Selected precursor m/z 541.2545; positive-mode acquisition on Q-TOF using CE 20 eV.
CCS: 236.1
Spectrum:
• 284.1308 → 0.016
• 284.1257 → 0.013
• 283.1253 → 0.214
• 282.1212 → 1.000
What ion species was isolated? [2M+Na]+
Neutral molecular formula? C14H17N3O2
